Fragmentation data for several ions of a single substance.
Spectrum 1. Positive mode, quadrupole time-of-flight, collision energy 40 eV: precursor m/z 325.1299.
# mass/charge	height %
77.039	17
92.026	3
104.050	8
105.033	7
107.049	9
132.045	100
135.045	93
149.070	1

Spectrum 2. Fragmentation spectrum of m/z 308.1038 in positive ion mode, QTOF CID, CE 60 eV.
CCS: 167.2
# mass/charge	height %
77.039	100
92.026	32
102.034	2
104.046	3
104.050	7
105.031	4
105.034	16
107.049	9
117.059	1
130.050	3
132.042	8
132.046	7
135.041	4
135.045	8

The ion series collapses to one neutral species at 324.1226 from 325.1299 as [M+H]+; 324.1231 from 308.1038 as [M+H-NH3]+.
{"formula": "C17H16N4O3", "fragments": "from the [M+H-NH3]+ precursor, 132.046 C8H6NO+, 107.049 C7H7O+, 105.034 C7H5O+, 104.050 C7H6N+, 77.039 C6H5+", "smiles": "COc1ccc(-c2nc(CNc3ccccc3C(N)=O)no2)cc1"}
